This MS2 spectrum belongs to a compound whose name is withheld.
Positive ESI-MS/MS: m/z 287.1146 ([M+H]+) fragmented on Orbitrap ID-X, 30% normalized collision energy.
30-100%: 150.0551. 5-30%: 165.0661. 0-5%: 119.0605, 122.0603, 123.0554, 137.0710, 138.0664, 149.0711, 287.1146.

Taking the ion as [M+H]+, the neutral mass is 287.1146 - 1.0073 = 286.1073 Da.
A 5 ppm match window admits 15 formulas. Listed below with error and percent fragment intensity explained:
C11H15FN4O4 -1.4 ppm, 100%
C14H14N4O3 +2.6 ppm, 100%
C12H19N2O4P -3.2 ppm, 97%
C13H19ClN2O3 -3.8 ppm, 97%
Tied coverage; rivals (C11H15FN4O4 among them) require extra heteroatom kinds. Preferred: C14H14N4O3, +2.6 ppm, RDBE 10.
Fragment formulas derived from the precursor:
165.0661 C8H9N2O2+, loss of C6H6N2O
150.0551 C8H8NO2+, loss of C6H7N3O
138.0664 C6H8N3O+, loss of C8H7NO2
Substructures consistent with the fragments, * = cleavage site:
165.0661 *N=Cc1c(CO)cnc(C)c1O
Here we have Pyridoxal isonicotinoyl hydrazone, C14H14N4O3, whose SMILES is N(N=Cc1c(CO)cnc(C)c1O)C(=O)c1ccncc1.
